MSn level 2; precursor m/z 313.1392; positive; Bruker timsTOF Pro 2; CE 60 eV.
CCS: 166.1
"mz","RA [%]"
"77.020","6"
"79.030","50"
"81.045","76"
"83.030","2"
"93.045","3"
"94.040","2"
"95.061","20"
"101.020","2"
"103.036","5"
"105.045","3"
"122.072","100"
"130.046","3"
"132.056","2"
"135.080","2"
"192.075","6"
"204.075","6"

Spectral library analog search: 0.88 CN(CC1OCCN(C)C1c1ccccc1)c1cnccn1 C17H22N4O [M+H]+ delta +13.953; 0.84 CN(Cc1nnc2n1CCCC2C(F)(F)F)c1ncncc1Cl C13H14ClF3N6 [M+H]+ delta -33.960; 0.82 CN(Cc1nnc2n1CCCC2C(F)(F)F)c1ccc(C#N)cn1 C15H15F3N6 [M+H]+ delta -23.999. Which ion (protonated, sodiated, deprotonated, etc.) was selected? [M+H]+. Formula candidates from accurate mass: C8H21FN8S2 (+1.5 ppm), C13H15F3N6 (+2.9 ppm), C10H22ClFN6S (+6.4 ppm), C18H20N2OS (+7.3 ppm), C20H21FS (-9.2 ppm); 41 CHNOPSFCl formulas within 10 ppm. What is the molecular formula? C13H15F3N6. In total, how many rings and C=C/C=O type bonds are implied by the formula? 8. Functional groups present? trifluoromethyl. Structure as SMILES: CN(Cc1nnc2n1CCCC2C(F)(F)F)c1cnccn1.
